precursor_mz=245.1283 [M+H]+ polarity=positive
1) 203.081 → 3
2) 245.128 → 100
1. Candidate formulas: C14H16N2O2 (-0.6 ppm), C11H20ClF3 (+1.9 ppm), C7H16N8S (-3.4 ppm), C9H16F4N2O (+4.7 ppm); 7 CHNOPSFCl formulas within 5 ppm
2. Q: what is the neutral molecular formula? C14H16N2O2
3. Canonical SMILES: Cc1ccccc1-n1ncc(C(=O)O)c1C(C)C
4. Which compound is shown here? 1-(2-methylphenyl)-5-(propan-2-yl)-1H-pyrazole-4-carboxylic acid
5. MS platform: Orbitrap ID-X
6. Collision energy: NCE 20%
